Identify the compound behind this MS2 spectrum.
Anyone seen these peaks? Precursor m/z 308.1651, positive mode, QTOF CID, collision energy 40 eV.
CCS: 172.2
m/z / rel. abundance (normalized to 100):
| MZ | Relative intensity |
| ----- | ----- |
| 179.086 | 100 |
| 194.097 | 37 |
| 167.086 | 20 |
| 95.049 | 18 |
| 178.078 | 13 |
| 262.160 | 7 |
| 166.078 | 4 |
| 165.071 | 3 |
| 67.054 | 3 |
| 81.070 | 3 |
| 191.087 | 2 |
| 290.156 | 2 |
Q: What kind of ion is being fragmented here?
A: [M+H]+
Q: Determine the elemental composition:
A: C20H21NO2
Q: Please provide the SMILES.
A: O=C(N1Cc2ccccc2-c2ccccc2C1)C1(O)CCCC1
